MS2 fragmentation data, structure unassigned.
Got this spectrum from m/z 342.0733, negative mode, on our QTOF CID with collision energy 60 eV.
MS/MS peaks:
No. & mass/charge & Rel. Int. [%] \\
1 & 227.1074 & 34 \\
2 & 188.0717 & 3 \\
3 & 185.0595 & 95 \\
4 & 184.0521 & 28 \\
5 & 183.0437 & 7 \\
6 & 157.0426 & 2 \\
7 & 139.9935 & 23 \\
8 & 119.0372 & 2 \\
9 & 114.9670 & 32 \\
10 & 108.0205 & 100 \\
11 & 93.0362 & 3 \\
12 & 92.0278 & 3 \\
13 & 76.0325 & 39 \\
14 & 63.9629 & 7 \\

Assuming [M-H]-, what neutral mass results? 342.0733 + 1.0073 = 343.0806 Da.
How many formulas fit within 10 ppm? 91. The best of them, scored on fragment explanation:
C15H19FNO3PS -0.4 ppm, 100%
C14H15F2N3O3S +1.0 ppm, 100%
C18H18NO2PS +2.9 ppm, 100%
The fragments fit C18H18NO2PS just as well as C14H15F2N3O3S, but the true formula is C14H15F2N3O3S (+1.0 ppm, RDBE 8).
Consistent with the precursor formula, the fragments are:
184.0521 C10H6N3O-, loss of C4H8F2O2S
114.9670 CHF2O2S-, loss of C13H13N3O
108.0205 C4H2N3O-, loss of C10H12F2O2S
63.9629 O2S-, loss of C14H14F2N3O
Annotated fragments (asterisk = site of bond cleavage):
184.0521 *c1ccc(C(=O)Nc2ccnn2*)cc1
114.9670 *S(=O)(=O)C(F)F
108.0205 *C(=O)Nc1ccnn1*
The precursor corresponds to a C14H15F2N3O3S species with structure CC(C)n1nccc1NC(=O)c1ccc(S(=O)(=O)C(F)F)cc1.
